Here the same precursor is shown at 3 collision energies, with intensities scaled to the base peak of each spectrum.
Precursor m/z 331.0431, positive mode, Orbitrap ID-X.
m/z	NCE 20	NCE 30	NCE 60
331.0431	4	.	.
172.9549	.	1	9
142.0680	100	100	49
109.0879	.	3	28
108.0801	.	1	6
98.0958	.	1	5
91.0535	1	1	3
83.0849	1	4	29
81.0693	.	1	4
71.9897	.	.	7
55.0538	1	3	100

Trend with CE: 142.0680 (C7H12NS+) dominant early, 55.0538 (C4H7+) dominant late.
{"adduct": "[M+H]+", "fragments": "142.0680 C7H12NS+; 83.0849 C6H11+; 55.0538 C4H7+", "formula": "C14H16Cl2N2OS", "smiles": "O=C(NC(=S)N1CCCCCC1)c1ccc(Cl)cc1Cl", "name": "N-(1-azepanylcarbonothioyl)-2,4-dichlorobenzamide"}
